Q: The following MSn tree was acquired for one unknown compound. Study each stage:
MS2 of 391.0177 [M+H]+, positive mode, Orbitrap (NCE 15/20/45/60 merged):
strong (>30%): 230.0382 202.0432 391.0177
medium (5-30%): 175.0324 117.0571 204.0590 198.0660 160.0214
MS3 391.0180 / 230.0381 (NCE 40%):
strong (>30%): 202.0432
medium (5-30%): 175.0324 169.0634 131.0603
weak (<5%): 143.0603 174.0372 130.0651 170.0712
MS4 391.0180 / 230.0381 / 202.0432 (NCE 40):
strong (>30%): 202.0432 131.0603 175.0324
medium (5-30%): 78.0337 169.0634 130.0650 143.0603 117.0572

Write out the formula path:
C17H13Cl2N4OS+, minus C6H5Cl2N gives C11H8N3OS+, minus CO gives C10H8N3S+
{"formula": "C17H12Cl2N4OS", "smiles": "O=C(CSc1ccc(-c2cccnc2)nn1)Nc1cc(Cl)ccc1Cl"}
